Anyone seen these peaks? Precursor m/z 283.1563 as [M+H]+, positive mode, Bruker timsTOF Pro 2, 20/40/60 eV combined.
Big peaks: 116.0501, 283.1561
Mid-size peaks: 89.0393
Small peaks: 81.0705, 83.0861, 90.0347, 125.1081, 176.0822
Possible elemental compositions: C16H18N4O (+3.4 ppm), C12H26O5S (-3.8 ppm), C11H18F4N4 (+8.0 ppm); 20 CHNOPSFCl formulas within 10 ppm. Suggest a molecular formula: C16H18N4O. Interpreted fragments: 116.0501 C8H6N+, 89.0393 C7H5+. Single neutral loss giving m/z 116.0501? C8H13N3O. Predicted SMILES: C1(c2nnc(NCc3cccc(C#N)c3)o2)CCCCC1.
